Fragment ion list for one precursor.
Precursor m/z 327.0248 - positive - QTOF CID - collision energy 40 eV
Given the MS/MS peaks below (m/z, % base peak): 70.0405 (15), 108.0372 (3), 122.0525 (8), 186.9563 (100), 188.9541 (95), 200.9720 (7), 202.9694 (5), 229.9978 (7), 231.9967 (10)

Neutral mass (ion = [M+H]+): 327.0248 - 1.0073 = 326.0175 Da.
Allowing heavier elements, C12H12BrFN4O fits at -1.0 ppm (RDBE 8).
Peak-by-peak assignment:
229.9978 C9H10BrFN+, loss of C3H3N3O
186.9563 C7H5BrF+, loss of C5H8N4O
108.0372 C7H5F+, loss of C5H8BrN4O
70.0405 C2H4N3+, loss of C10H9BrFNO
For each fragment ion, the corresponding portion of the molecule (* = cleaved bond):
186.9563 *Cc1cc(Br)ccc1F
108.0372 *Cc1cc(*)ccc1F
70.0405 *n1cncn1
Conclusion: N-[(5-bromo-2-fluorophenyl)methyl]-2-(1H-1,2,4-triazol-1-yl)propanamide, C12H12BrFN4O, CC(C(=O)NCc1cc(Br)ccc1F)n1cncn1.
Mirror-image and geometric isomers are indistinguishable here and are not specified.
